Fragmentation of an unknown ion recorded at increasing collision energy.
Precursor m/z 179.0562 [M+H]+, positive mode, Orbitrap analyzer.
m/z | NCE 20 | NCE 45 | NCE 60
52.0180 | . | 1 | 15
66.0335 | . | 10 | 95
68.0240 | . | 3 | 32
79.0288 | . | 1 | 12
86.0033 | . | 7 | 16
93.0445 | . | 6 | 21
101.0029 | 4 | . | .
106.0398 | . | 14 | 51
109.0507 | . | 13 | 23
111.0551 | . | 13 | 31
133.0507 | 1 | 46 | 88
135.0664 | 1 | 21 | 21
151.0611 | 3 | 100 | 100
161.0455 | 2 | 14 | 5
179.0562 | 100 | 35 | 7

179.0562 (C7H7N4O2+) dominates at low energy and 151.0611 (C6H7N4O+) at high energy.
Question: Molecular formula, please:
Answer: C7H6N4O2
Question: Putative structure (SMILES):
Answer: Cc1nc2ncnn2cc1C(=O)O
